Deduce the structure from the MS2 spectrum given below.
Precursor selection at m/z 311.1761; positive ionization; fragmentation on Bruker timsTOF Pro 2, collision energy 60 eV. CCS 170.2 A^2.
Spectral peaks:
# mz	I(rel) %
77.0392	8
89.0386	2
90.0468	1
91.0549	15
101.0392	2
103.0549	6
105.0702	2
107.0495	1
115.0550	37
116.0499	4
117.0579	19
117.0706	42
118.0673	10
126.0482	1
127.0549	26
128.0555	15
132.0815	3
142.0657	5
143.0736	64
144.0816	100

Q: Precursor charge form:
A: [M+H]+
Q: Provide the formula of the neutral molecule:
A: C19H22N2O2
Q: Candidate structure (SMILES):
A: OC(CNCCc1c[nH]c2ccccc12)COc1ccccc1
Q: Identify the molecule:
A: 1-{[2-(1H-indol-3-yl)ethyl]amino}-3-phenoxypropan-2-ol
